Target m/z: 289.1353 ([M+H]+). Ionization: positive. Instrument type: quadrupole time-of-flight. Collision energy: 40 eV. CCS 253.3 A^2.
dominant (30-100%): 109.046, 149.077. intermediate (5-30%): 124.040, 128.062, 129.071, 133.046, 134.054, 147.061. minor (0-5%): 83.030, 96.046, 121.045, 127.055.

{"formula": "C16H17FN2O2", "smiles": "CCc1nc(C(=O)NC2CC(c3ccccc3F)C2)co1"}
